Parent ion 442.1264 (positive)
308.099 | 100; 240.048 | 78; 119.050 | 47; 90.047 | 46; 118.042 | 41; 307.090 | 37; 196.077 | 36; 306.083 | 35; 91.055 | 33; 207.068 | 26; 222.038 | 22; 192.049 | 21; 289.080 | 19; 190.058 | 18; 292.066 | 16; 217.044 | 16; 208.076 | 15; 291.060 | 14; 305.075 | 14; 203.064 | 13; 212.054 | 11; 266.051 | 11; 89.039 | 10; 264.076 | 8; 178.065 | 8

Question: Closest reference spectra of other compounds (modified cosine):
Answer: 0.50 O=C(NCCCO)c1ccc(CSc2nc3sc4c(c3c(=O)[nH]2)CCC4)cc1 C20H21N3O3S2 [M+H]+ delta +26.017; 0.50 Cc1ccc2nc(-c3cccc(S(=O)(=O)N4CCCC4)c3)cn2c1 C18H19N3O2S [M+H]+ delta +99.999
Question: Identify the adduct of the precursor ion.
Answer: [M+H]+
Question: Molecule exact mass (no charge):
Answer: 441.1181
Question: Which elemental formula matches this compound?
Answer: C22H23N3O3S2
Question: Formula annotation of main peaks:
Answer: 307.090 C18H15N2OS+; 292.066 C17H12N2OS+; 289.080 C18H13N2S+; 217.044 C11H9N2OS+; 192.049 C10H10NOS+; 119.050 C8H7O+; 91.055 C7H7+; 90.047 C7H6+
Question: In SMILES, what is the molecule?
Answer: O=C(Nc1ccc2nc(C3CC3)sc2c1)c1cccc(CN2CCS(=O)(=O)CC2)c1
Question: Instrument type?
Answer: Bruker timsTOF Pro 2
Question: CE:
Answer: 60 eV
Question: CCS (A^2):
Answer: 207.8
